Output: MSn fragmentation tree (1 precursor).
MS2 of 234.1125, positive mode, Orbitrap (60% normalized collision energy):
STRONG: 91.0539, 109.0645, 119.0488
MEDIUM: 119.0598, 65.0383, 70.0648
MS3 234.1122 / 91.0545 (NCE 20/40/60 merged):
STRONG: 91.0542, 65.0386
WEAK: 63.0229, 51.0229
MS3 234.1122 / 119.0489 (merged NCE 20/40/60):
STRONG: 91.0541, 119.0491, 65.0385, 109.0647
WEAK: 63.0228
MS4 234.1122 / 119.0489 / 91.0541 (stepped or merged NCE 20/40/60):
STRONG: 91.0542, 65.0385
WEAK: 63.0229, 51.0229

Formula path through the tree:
C13H16NO3+, minus C6H9NO3 gives C7H7+
C13H16NO3+, minus C5H9NO2 gives C8H7O+, minus CO gives C7H7+
Q: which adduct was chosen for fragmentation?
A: [M+H]+
Q: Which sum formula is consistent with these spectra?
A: C13H15NO3
Q: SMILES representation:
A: Cc1cccc(C(=O)NC2(C(=O)O)CCC2)c1
